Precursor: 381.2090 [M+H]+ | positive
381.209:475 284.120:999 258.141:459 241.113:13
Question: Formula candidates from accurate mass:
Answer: C22H25FN4O (+1.3 ppm), C25H24N4 (+4.3 ppm), C11H27F3N6O5 (+5.8 ppm), C15H30FN4O4P (+7.5 ppm), C22H30F2OS (+8.4 ppm); 59 CHNOPSFCl formulas within 10 ppm
Question: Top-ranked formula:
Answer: C22H25FN4O
Question: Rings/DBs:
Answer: 12
Question: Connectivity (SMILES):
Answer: O=C(NC1CC=CCC1)N1CCC(c2nccc(-c3ccc(F)cc3)n2)CC1
Question: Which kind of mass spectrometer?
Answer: Bruker timsTOF Pro 2
Question: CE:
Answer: 20 eV
Question: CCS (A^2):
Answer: 195.9
